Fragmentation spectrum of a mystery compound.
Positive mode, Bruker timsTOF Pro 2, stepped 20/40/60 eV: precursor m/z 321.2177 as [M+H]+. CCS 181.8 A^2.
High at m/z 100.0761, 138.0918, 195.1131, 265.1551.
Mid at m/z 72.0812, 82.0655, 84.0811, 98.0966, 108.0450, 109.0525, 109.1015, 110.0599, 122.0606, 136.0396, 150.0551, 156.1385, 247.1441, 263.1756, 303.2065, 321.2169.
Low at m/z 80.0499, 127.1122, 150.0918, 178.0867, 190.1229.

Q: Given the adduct [M+H]+, what is the neutral mass? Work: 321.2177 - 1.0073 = 320.2104 Da.
16 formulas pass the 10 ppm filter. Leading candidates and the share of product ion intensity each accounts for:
C11H28N8OS -0.8 ppm, 92%
C18H28N2O3 +1.3 ppm, 100%
C13H29ClN6O +4.0 ppm, 79%
C12H29N6O2P +4.6 ppm, 79%
C11H25FN8O2 +6.2 ppm, 80%
C18H28N2O3 accounts for the largest share of fragment intensity and is selected (+1.3 ppm, RDBE 6).
Main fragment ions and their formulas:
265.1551 C14H21N2O3+, loss of C4H8
247.1441 C14H19N2O2+, loss of C4H10O
195.1131 C10H15N2O2+, loss of C8H14O
138.0918 C8H12NO+, loss of C10H17NO2
136.0396 C7H6NO2+, loss of C11H23NO
110.0599 C6H8NO+, loss of C12H21NO2
109.0525 C6H7NO+, loss of C12H22NO2
100.0761 C5H10NO+, loss of C13H19NO2
84.0811 C5H10N+, loss of C13H19NO3
Everything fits CCOc1ccccc1NC(=O)CNC1CC(C)(C)OC1(C)C, a C18H28N2O3 molecule.
